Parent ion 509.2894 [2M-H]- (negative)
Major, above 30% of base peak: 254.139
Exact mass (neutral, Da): 255.1471
Formula: C13H21NO4
Instrument: Bruker timsTOF Pro 2
Energy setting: 40 eV
CCS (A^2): 227.3
